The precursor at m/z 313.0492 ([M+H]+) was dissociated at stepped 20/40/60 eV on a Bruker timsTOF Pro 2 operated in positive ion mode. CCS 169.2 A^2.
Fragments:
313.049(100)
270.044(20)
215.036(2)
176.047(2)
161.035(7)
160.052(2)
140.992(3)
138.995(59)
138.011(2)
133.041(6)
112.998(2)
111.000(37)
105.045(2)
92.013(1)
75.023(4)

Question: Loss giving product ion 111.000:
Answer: C9H6N4O2
Question: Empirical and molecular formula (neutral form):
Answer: C15H9ClN4O2
Question: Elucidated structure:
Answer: Cc1noc2ncc(-c3nnc(-c4ccccc4Cl)o3)cc12
